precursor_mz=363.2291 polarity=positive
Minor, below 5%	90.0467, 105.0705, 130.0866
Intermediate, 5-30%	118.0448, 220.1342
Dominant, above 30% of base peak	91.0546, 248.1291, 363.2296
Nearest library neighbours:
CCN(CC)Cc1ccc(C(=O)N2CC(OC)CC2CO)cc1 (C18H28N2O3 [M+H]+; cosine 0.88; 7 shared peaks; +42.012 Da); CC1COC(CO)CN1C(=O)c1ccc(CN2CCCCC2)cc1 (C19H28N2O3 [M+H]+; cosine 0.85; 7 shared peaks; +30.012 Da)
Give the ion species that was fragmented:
[M+H]+
Elemental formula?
C20H30N2O4
Can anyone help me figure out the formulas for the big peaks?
248.1291 C14H18NO3+; 220.1342 C13H18NO2+; 130.0866 C6H12NO2+; 91.0546 C7H7+; 90.0467 C7H6+
List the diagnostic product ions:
91.0546 = benzyl/tropylium
Determine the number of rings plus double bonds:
7
Which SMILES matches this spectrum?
CC1CN(Cc2ccc(C(=O)N3CC(C)OC(CO)C3)cc2)CC(C)O1
Title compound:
(4-{4-[(2,6-dimethylmorpholin-4-yl)methyl]benzoyl}-6-methylmorpholin-2-yl)methanol
Instrument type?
Bruker timsTOF Pro 2
Collision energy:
stepped 20/40/60 eV
Collision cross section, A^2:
200.8
